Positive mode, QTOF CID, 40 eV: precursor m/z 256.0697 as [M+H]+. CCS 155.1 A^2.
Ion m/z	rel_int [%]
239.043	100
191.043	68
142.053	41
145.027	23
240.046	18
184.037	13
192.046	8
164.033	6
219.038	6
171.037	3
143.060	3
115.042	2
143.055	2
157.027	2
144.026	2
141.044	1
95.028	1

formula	C11H8F3N3O
smiles	NC(=O)c1ccn(-c2cccc(C(F)(F)F)c2)n1
